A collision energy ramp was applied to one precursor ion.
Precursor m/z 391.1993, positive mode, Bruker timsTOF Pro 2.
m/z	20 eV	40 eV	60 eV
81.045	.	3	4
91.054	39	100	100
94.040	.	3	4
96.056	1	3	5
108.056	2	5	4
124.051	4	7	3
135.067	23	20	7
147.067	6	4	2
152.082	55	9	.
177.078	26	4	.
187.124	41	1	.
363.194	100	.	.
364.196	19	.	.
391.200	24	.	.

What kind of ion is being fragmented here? [M+H]+. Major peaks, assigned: 187.124 C12H15N2+, 91.054 C7H7+. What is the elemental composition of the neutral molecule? C20H22N8O. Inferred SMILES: Cc1nn(Cc2ccccc2)c(C)c1C1COCCN1c1nccn2nnnc12.
